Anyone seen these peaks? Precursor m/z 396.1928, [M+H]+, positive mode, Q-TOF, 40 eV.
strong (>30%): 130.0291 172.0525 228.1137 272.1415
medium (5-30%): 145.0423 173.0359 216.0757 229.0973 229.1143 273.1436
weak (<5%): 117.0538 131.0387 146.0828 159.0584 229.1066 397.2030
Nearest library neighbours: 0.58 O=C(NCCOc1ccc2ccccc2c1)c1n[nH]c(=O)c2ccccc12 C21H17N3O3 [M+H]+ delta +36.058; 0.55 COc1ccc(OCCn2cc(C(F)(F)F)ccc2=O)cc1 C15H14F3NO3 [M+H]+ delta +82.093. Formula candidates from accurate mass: C22H25N3O4 (+2.6 ppm), C23H26FN3S (+6.0 ppm), C18H21N9O2 (+9.4 ppm); 82 CHNOPSFCl formulas within 10 ppm. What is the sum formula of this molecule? C22H25N3O4. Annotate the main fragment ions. 173.0359 C9H5N2O2+; 172.0525 C9H6N3O+; 145.0423 C8H5N2O+. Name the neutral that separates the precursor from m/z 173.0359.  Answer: C13H21NO2. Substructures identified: amide; benzene ring; morpholine; furan. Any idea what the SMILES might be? Cc1ccc(C2COCCN2C(=O)c2nn(CC(C)C)c(=O)c3ccccc23)o1.
